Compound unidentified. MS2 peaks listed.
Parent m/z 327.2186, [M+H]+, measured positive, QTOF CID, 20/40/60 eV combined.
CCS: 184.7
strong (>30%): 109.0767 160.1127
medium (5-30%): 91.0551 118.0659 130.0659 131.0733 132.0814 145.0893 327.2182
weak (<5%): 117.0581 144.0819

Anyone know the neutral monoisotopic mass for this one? 326.2107
Formula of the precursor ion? C19H27N4O+
Which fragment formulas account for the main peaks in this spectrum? 160.1127 C11H14N+, 118.0659 C8H8N+, 109.0767 C6H9N2+
The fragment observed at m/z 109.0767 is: C6H9N2+
For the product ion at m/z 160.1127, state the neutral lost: C8H13N3O
Fingerprint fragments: 91.0551 = benzyl/tropylium
Molecular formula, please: C19H26N4O
Degrees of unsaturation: 9
Substructures: amide, aniline nitrogen, benzene ring, pyrazole
Assigned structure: Cc1c(CNC(=O)CCN2c3ccccc3CCC2C)cnn1C
